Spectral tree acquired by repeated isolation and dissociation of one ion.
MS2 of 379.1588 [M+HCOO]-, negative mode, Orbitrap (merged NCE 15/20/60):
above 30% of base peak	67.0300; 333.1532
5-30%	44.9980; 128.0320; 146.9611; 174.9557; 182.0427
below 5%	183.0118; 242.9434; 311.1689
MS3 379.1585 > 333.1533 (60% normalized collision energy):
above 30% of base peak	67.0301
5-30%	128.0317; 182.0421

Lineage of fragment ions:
C18H21F2N4O3- -(CH2O2)-> C17H19F2N4O-
Based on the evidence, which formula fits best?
C17H20F2N4O
Enter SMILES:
CC(C(=O)Nc1ccc(F)c(F)c1)N1CCCC(n2cccn2)C1
